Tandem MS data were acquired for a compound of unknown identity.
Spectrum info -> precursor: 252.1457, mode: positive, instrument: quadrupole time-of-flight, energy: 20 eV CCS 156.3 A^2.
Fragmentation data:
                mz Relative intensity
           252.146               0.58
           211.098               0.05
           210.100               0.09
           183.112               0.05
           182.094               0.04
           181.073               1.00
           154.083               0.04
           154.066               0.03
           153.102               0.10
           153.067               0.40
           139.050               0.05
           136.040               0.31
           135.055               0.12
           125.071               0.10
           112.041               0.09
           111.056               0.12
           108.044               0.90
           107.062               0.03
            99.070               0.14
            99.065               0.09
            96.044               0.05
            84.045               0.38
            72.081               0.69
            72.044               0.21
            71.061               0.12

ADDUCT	[M+H]+
FORMULA	C11H17N5O2
SMILES	CC(C)N1CC(C(=O)NCc2c[nH]nn2)CC1=O
